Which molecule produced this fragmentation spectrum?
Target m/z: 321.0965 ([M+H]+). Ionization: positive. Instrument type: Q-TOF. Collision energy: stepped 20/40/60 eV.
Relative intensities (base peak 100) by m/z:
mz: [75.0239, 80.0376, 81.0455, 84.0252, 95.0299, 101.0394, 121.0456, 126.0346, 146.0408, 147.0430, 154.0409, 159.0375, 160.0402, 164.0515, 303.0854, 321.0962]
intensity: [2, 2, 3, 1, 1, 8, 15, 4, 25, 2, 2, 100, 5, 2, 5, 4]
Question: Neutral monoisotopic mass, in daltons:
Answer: 320.0885
Question: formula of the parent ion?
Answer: C15H12F3N4O+
Question: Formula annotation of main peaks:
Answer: 303.0854 C15H10F3N4+
Question: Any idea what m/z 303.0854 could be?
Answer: C15H10F3N4+
Question: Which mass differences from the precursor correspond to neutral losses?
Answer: H2O (water) to 303.0854
Question: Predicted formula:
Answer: C15H11F3N4O
Question: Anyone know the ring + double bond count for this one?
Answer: 11
Question: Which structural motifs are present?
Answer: benzene ring; pyrazole; aryl fluoride
Question: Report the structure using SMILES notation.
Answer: Cn1nc(-c2nc(C3Cc4ccc(F)cc43)no2)cc1C(F)F
